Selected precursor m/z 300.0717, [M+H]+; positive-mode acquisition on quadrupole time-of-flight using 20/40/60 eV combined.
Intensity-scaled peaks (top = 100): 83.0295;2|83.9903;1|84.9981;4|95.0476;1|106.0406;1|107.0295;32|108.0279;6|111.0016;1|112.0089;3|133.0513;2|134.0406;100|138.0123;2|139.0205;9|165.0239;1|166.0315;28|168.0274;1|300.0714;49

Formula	C14H10FN5S
Smiles	C(#N)c1ccc(F)c(CSc2ncnc3c2cnn3C)c1
Name	4-fluoro-3-[({1-methyl-1H-pyrazolo[3,4-d]pyrimidin-4-yl}sulfanyl)methyl]benzonitrile
